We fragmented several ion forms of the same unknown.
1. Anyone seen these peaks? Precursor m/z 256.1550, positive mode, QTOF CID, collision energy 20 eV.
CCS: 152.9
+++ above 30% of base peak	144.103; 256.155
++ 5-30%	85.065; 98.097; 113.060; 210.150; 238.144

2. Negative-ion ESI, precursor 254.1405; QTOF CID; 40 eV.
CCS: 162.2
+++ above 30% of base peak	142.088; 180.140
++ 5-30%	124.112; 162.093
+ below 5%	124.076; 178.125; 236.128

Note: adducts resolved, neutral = 255.1477 from 256.1550 as [M+H]+; 255.1478 from 254.1405 as [M-H]-.
Molecular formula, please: C13H21NO4. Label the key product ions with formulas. from the [M+H]+ precursor, 238.144 C13H20NO3+; 210.150 C12H20NO2+; 144.103 C7H14NO2+; 98.097 C6H12N+; 85.065 C5H9O+. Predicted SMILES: CC1CCCN(C(=O)C2CCCOC2)C1C(=O)O.
